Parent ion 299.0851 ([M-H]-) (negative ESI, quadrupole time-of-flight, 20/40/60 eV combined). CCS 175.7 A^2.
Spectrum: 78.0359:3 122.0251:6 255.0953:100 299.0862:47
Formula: C13H14F2N2O4
Fragments: 255.0953 C12H13F2N2O2-, 122.0251 C6H4NO2-
Rdbe: 7
Groups: carboxylic acid, amide, pyridine, morpholine
Name: 5-[2-(difluoromethyl)-2-methylmorpholine-4-carbonyl]pyridine-2-carboxylic acid
Smiles: CC1(C(F)F)CN(C(=O)c2ccc(C(=O)O)nc2)CCO1
